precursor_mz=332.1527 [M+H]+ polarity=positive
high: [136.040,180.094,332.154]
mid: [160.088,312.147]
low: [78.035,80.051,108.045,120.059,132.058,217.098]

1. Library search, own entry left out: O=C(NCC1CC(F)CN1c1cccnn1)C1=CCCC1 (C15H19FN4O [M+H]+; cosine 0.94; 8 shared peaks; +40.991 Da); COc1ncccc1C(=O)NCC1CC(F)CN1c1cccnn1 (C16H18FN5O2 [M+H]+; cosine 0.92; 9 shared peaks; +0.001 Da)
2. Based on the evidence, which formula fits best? C16H18FN5O2
3. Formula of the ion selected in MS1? C16H19FN5O2+
4. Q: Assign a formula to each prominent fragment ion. 312.147 C16H18N5O2+, 180.094 C9H11FN3+, 136.040 C7H6NO2+
5. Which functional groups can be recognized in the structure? amide; pyridine; pyrrolidine
6. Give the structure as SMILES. Cn1cccc(C(=O)NCC2CC(F)CN2c2cccnn2)c1=O
7. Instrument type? Bruker timsTOF Pro 2
8. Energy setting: stepped 20/40/60 eV
9. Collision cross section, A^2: 175.2
